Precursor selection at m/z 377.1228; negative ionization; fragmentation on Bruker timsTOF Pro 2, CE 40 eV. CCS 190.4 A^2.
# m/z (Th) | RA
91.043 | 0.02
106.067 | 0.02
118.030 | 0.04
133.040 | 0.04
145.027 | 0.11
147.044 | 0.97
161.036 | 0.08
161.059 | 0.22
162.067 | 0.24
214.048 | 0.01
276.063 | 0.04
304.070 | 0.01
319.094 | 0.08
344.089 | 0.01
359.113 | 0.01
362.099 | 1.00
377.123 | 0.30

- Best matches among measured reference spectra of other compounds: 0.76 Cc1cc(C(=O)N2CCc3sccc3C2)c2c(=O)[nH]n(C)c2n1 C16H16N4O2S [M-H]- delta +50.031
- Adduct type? [M-H]-
- Mass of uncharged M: 378.1304
- Elemental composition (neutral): C18H17F3N4O2
- Label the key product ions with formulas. 362.099 C17H13F3N4O2-; 162.067 C8H8N3O-; 147.044 C7H6F3-
- Substructure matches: amide, benzene ring, pyridine, pyrazole, trifluoromethyl
- Give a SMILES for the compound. C(=O)(NC(C)c1ccc(C(F)(F)F)cc1)c1cc(C)nc2c1c(=O)[nH]n2C
